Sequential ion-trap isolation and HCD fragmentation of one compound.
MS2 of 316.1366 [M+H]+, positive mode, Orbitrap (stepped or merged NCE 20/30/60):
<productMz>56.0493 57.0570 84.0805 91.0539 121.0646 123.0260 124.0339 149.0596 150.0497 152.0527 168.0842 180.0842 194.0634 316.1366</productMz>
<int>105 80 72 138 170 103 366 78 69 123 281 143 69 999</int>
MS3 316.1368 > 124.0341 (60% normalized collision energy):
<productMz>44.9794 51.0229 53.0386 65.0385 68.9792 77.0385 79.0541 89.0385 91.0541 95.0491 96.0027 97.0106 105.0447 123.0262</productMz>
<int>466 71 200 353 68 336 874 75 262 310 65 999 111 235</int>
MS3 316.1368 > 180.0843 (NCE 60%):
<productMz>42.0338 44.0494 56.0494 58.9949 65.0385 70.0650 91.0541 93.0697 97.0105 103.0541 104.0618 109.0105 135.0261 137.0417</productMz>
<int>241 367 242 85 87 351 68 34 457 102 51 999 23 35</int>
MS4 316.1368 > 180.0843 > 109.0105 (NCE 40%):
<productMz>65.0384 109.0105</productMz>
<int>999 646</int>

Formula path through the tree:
C18H22NO2S+ -(C11H14NO2)-> C7H8S+
C18H22NO2S+ -(C8H8O2)-> C10H14NS+ -(C4H9N)-> C6H5S+
Q: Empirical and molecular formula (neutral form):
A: C18H21NO2S
Q: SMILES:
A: c1ccc(C)c(OCC(=O)N2CCC(c3ccsc3)CC2)c1
